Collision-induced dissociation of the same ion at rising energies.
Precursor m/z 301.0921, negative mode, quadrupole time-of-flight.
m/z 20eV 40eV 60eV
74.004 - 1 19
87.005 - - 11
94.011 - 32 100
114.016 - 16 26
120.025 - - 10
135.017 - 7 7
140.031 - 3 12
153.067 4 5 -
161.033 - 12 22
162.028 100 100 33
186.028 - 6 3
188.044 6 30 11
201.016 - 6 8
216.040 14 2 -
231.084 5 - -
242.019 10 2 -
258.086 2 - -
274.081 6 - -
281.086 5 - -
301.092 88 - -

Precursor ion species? [M-H]-. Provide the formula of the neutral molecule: C12H13F3N4O2. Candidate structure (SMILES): CC(C)N1C(=O)CC(Nc2ccc(C(F)(F)F)nn2)C1=O.
